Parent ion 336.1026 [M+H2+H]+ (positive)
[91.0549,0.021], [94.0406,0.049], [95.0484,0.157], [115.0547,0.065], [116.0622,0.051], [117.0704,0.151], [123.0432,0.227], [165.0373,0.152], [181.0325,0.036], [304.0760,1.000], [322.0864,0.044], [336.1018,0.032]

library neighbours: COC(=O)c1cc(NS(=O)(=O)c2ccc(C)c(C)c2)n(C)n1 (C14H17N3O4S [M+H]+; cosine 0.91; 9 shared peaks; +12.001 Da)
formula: C15H13ClFN5O
rdbe: 11
smiles: Fc1ccc(C2CN(c3nccn4cnnc34)CCO2)c(Cl)c1
instrument: Bruker timsTOF Pro 2
collision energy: stepped 20/40/60 eV
ccs: 180.0
